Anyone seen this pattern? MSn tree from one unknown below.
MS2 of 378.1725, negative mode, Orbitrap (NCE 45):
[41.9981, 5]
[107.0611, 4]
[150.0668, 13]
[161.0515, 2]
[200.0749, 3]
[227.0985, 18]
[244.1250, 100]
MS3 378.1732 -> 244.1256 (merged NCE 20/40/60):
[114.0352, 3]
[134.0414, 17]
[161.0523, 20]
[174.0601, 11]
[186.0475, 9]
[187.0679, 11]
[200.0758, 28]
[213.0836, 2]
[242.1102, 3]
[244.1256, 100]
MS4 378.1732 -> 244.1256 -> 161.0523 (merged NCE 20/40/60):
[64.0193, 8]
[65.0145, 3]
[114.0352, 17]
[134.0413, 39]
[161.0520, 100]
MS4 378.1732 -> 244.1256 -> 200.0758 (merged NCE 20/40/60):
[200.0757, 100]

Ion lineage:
C21H21FN5O- -(C7H6N2O)-> C14H15FN3- -(C5H9N)-> C9H6FN2-
C21H21FN5O- -(C7H6N2O)-> C14H15FN3- -(C2H6N)-> C12H9FN2-
1. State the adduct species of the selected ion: [M-H]-
2. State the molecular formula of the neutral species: C21H22FN5O
3. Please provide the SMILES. O=C(CCc1cncnc1)N1CCCCC1c1ncc(-c2cccc(F)c2)[nH]1
